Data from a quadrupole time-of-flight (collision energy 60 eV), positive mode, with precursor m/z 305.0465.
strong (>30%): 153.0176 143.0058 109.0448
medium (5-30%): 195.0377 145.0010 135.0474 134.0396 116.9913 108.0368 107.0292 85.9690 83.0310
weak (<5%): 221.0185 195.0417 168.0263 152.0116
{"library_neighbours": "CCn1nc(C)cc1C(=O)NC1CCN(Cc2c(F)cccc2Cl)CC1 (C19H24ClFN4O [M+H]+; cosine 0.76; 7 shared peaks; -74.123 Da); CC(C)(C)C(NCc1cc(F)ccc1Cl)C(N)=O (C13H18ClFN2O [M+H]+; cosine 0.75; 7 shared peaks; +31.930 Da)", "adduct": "[M+Na]+", "formula": "C13H12ClFN2O2", "fragments": "143.0058 C7H5ClF+; 135.0474 C8H6FN+; 109.0448 C7H6F+; 108.0368 C7H5F+; 107.0292 C7H4F+", "smiles": "Cc1cc(C(=O)N(C)Cc2c(F)cccc2Cl)no1"}
